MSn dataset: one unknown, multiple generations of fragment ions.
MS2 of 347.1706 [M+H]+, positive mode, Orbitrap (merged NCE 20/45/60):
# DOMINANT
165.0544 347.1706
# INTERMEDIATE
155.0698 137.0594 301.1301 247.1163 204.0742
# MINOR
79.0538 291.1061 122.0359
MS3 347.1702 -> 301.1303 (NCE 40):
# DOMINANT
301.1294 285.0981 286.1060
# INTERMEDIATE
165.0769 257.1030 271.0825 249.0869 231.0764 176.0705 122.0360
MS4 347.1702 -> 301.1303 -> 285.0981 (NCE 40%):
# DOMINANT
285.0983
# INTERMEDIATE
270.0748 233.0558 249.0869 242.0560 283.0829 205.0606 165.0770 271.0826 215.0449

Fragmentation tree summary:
C17H23N4O4+ -(C2H6O)-> C15H17N4O3+ -(CH4)-> C14H13N4O3+
Formula	C17H22N4O4
Smiles	CCOc1ncc(NC(=O)c2ccc(OC)c(OC)c2)c(N(C)C)n1
